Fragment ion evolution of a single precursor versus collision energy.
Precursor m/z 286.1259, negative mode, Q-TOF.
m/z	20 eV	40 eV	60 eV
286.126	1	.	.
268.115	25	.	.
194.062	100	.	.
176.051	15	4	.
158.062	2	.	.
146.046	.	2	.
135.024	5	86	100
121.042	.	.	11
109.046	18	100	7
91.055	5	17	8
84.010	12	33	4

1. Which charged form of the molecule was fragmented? [M-H]-
2. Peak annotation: 268.115 C17H15FNO-; 194.062 C10H9FNO2-; 109.046 C7H6F-; 91.055 C7H7-; 84.010 C3H2NO2-
3. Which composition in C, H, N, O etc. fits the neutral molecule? C17H18FNO2
4. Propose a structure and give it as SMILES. O=C(Cc1ccc(F)cc1)NCC(O)Cc1ccccc1
